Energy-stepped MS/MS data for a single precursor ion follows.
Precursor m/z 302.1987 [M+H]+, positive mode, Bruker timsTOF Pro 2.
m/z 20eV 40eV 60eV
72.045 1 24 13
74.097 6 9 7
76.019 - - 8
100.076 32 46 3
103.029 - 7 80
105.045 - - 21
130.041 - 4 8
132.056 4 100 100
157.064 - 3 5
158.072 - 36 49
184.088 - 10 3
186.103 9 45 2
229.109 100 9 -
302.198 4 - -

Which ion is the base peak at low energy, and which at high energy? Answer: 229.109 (C12H13N4O+) and 132.056 (C7H6N3+), respectively.
Question: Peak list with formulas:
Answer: 229.109 C12H13N4O+; 186.103 C11H12N3+; 158.072 C9H8N3+; 132.056 C7H6N3+; 105.045 C6H5N2+; 103.029 C6H3N2+; 100.076 C5H10NO+; 72.045 C3H6NO+
Question: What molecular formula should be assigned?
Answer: C16H23N5O
Question: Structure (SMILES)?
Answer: O=C(NC1CCN(c2ccc(C#N)cn2)CC1)N(CC)CC
